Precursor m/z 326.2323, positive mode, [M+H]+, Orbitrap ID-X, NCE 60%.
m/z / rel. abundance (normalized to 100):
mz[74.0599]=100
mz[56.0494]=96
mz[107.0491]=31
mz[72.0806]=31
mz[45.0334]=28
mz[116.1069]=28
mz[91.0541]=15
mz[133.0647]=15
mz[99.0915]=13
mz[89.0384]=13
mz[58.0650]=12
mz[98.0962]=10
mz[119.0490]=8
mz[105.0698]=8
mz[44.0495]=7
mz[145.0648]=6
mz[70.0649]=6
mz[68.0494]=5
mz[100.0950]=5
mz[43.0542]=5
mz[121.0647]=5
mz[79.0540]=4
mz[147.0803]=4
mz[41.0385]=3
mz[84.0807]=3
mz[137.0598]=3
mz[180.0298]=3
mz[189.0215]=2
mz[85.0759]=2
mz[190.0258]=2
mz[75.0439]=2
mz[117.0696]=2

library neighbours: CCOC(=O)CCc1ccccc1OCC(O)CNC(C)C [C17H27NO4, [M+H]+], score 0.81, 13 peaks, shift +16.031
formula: C18H31NO4
rdbe: 4
class: Benzene and substituted derivatives / Benzylethers
smiles: CC(C)NCC(O)COc1ccc(COCCOC(C)C)cc1
name: Bisoprolol
